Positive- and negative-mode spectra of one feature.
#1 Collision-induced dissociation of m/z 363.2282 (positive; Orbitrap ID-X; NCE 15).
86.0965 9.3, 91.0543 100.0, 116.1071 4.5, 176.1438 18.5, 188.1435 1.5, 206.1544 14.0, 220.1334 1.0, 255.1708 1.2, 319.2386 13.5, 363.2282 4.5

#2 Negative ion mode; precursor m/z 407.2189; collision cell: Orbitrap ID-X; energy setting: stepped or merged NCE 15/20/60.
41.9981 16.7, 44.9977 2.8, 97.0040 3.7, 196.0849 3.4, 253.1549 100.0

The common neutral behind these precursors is 362.2209 from 363.2282 as [M+H]+, 362.2207 from 407.2189 as [M+HCOO]-.
FORMULA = C20H30N2O4
FRAGMENTS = from the [M+HCOO]- precursor, 253.1549 C13H21N2O3-; 196.0849 C9H12N2O3-; 41.9981 CNO-
NAME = Z-Ile-Leu-aldehyde
SMILES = C(C=O)(CC(C)C)NC(=O)C(NC(=O)OCc1ccccc1)C(C)CC
